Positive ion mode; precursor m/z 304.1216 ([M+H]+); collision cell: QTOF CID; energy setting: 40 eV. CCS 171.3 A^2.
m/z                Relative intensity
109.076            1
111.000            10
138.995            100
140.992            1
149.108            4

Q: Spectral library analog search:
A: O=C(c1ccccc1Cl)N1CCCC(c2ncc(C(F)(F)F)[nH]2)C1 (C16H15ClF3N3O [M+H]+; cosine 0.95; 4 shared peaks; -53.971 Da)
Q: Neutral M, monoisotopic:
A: 303.1138
Q: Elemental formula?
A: C16H18ClN3O
Q: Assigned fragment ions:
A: 149.108 C9H13N2+; 138.995 C7H4ClO+; 111.000 C6H4Cl+
Q: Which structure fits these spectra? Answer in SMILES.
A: Cc1n[nH]c(C)c1C1CCCN1C(=O)c1ccccc1Cl
